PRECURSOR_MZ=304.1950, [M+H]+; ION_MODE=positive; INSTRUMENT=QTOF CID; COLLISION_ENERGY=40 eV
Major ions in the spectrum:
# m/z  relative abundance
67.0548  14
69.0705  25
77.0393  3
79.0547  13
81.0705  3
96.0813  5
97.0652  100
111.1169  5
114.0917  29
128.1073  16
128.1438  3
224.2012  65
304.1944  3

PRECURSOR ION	C15H30NO3S+
FRAGMENTS	224.2012 C14H26NO+, 114.0917 C6H12NO+, 97.0652 C6H9O+
FORMULA	C15H29NO3S
RDBE	2
SMILES	CC1CCC(CNCC2(S(C)(=O)=O)CCOCC2)CC1
